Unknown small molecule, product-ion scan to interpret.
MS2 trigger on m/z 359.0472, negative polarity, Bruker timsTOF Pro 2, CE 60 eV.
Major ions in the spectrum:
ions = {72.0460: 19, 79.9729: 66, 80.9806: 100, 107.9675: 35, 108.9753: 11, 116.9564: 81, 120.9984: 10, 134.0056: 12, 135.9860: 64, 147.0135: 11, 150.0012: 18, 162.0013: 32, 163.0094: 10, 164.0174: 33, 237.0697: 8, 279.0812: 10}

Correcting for [M-H]-, the parent compound comes out at 359.0472 + 1.0073 = 360.0545 Da.
Elemental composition C14H17ClN2O5S (-0.5 ppm, RDBE 7), picked from 154 formulas within 10 ppm.
Reading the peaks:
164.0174 C8H6NOS-, loss of C6H10ClNO4
135.9860 C6H2NOS-, loss of C8H14ClNO4
116.9564 C4H2ClS-, loss of C10H14N2O5
80.9806 C4HS-, loss of C10H15ClN2O5
79.9729 C4S-, loss of C10H16ClN2O5
Substructures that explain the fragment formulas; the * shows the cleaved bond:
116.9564 *c1ccc(Cl)s1
80.9806 *c1ccc(*)s1
79.9729 *c1ccc(*)s1
Final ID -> C1CN(C(=O)c2ccc(Cl)s2)CC(CN(CC(=O)O)C(C)=O)O1 | C14H17ClN2O5S
